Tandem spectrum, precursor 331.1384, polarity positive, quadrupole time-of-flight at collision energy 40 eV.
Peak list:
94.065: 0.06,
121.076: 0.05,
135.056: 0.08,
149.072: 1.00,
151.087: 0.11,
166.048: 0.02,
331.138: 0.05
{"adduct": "[M+H]+", "formula": "C14H17F3N4O2", "smiles": "CN(C)c1ccc(C(=O)N2CC(C(N)=O)C(C(F)(F)F)C2)cn1"}
